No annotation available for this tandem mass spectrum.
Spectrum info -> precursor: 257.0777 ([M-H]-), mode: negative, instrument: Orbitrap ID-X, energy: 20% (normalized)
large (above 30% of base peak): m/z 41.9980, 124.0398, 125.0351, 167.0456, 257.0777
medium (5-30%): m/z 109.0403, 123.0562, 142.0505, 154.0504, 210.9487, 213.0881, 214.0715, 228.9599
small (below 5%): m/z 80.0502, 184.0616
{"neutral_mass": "258.0852", "precursor_ion": "C10H13N2O6-", "fragments": "214.0715 C9H12NO5-, 167.0456 C7H7N2O3-, 125.0351 C5H5N2O2-, 124.0398 C6H6NO2-, 41.9980 CNO-", "neutral_losses": "C5H8O4 (an anhydropentose) to 125.0351", "diagnostic_ions": "41.9980 = cyanate", "formula": "C10H14N2O6", "rdbe": "5", "class": "Pyrimidine nucleosides", "np_class": "Carbohydrates / Nucleosides", "groups": "alcohol, pyrimidine", "name": "5-Methyluridine", "smiles": "Cc1cn(C2OC(CO)C(O)C2O)c(=O)[nH]c1=O"}
